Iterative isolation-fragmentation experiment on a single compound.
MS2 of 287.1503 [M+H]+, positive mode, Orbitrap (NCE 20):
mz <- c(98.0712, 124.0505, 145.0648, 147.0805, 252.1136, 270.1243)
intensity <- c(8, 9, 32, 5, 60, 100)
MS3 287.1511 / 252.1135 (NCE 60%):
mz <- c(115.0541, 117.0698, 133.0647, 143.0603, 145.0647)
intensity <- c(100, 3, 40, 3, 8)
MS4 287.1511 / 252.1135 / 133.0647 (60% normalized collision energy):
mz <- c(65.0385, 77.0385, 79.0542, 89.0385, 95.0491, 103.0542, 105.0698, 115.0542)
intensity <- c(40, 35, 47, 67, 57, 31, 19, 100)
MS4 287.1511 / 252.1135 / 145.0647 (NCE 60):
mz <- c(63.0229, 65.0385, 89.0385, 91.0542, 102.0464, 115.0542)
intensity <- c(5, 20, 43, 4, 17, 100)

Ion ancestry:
C15H19N4O2+, minus H5NO gives C15H14N3O+, minus C6H5N3 gives C9H9O+
C15H19N4O2+, minus H5NO gives C15H14N3O+, minus C5H5N3 gives C10H9O+
1. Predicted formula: C15H18N4O2
2. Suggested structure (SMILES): COc1cccc2c1CCC2(N)C(=O)Nc1ccn(C)n1
